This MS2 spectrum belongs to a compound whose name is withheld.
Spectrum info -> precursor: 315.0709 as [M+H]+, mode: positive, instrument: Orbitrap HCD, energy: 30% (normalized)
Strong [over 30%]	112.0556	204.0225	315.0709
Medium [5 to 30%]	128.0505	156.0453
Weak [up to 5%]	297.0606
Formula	C15H11FN4OS
Groups	amide; pyridine; thiazole; aryl fluoride
Smiles	Cc1cnc(C(=O)Nc2nc(-c3ccccn3)cs2)c(F)c1
